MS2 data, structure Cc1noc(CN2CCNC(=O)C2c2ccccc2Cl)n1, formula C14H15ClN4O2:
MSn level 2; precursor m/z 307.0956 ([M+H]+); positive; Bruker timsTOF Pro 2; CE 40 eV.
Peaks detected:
103.0547 48
125.0157 113 C7H6Cl+
130.0657 45 C9H8N+
131.0726 50 C9H9N+
137.0160 21 C8H6Cl+
139.0314 150
152.0266 34 C8H7ClN+
159.0925 22 C10H11N2+
166.0422 486 C9H9ClN+
175.0870 23 C10H11N2O+
195.0688 999 C10H12ClN2+
223.0642 26 C11H12ClN2O+
